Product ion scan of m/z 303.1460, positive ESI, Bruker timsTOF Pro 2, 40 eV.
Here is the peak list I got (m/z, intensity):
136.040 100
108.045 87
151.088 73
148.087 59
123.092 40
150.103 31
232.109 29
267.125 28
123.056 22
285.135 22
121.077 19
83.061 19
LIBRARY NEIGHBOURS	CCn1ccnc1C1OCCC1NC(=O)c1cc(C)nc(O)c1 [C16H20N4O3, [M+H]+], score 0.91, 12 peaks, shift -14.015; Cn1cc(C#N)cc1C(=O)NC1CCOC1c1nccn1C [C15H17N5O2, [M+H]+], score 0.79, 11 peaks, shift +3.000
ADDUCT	[M+H]+
NEUTRAL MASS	302.1379
FORMULA	C15H18N4O3
FRAGMENTS	151.088 C8H11N2O+; 136.040 C7H6NO2+; 108.045 C6H6NO+
GROUPS	amide; pyridine; imidazole
SMILES	Cc1cc(C(=O)NC2CCOC2c2nccn2C)cc(O)n1
NAME	2-hydroxy-6-methyl-N-[(2S,3S)-2-(1-methyl-1H-imidazol-2-yl)oxolan-3-yl]pyridine-4-carboxamide
